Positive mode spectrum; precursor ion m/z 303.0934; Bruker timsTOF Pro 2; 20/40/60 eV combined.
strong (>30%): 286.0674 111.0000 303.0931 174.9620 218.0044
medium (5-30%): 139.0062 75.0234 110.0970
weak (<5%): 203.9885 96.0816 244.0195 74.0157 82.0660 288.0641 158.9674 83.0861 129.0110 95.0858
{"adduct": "[M+H]+", "formula": "C13H19ClN2O2S", "smiles": "CC(N)C1CCCN(S(=O)(=O)c2ccc(Cl)cc2)C1"}
